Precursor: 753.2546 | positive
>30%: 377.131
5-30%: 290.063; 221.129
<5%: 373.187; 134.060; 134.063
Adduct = [2M+H]+
Neutral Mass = 376.1235
Formula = C19H18F2N2O4
Fragments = 377.131 C19H19F2N2O4+; 290.063 C15H10F2NO3+; 221.129 C12H17N2O2+; 134.060 C8H8NO+
Smiles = Cc1c(NC(=O)c2c(O)cc(F)cc2F)cccc1C(=O)N1CCOCC1
Instrument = Bruker timsTOF Pro 2
Collision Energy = 20/40/60 eV combined
Ccs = 270.7
